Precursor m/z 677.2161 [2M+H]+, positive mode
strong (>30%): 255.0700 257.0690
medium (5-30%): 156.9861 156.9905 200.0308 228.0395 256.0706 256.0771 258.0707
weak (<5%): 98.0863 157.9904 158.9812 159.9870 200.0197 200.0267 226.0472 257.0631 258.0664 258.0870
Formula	C14H16ClFN6O
Rdbe	9
Groups	amide; tertiary amine; benzene ring; piperazine; aryl fluoride; aryl chloride
Smiles	Cn1nnnc1CN1CCN(C(=O)c2ccc(F)cc2Cl)CC1
Name	1-(2-chloro-4-fluorobenzoyl)-4-[(1-methyl-1H-1,2,3,4-tetrazol-5-yl)methyl]piperazine
Instrument	Bruker timsTOF Pro 2
Collision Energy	60 eV
